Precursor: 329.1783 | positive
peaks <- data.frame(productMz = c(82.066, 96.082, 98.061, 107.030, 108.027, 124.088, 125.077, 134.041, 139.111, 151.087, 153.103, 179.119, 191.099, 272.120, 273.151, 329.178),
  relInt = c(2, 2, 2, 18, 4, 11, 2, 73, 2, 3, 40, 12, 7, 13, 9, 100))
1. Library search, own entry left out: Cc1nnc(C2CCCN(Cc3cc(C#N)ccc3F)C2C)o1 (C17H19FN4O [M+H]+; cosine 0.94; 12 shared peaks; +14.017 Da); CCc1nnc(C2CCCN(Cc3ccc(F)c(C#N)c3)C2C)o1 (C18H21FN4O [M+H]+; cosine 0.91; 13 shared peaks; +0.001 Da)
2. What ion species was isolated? [M+H]+
3. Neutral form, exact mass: 328.1699
4. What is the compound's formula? C18H21FN4O
5. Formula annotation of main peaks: 273.151 C15H18FN4+; 272.120 C15H15FN3O+; 191.099 C11H12FN2+; 179.119 C10H15N2O+; 153.103 C8H13N2O+; 151.087 C8H11N2O+; 134.041 C8H5FN+; 107.030 C7H4F+
6. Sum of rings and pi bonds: 10
7. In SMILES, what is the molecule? CCc1nnc(C2CCCN(Cc3ccc(C#N)c(F)c3)C2C)o1
8. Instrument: Bruker timsTOF Pro 2
9. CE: 20/40/60 eV combined
10. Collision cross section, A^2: 186.7
